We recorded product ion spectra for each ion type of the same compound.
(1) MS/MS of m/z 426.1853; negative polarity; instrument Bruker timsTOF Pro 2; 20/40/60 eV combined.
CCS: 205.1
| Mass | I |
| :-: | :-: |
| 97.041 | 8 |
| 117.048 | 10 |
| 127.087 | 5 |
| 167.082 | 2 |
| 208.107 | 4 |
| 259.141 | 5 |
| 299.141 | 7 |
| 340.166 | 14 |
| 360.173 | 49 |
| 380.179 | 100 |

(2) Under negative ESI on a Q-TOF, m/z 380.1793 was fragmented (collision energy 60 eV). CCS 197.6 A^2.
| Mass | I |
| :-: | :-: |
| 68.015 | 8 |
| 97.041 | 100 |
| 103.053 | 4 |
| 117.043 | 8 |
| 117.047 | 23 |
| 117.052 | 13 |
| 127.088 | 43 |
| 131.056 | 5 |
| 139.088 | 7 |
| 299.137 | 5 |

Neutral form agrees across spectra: 381.1871 from 426.1853 as [M+HCOO]-, 381.1866 from 380.1793 as [M-H]-.
FORMULA	C19H25F2N3O3
FRAGMENTS	from the [M+HCOO]- precursor, 380.179 C19H24F2N3O3-, 360.173 C19H23FN3O3-, 340.166 C19H22N3O3-, 117.048 C4H6FN2O-, 97.041 C4H5N2O-
SMILES	c1cccc(CCC(=O)N2CCC(C(=O)NCC(=O)NCC(F)F)CC2)c1
